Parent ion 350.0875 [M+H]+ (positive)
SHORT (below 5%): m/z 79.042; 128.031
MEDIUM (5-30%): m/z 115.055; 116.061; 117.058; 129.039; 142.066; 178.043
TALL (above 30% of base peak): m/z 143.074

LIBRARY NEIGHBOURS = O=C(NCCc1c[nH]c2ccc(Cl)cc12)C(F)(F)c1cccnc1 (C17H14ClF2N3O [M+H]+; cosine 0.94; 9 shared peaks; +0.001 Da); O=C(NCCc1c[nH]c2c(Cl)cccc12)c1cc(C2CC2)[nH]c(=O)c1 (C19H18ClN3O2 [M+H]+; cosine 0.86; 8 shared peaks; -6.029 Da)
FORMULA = C17H14ClF2N3O
PRECURSOR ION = C17H15ClF2N3O+
RDBE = 11
SMILES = O=C(NCCc1c[nH]c2c(Cl)cccc12)C(F)(F)c1cccnc1
INSTRUMENT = Bruker timsTOF Pro 2
COLLISION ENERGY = 60 eV
CCS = 165.3
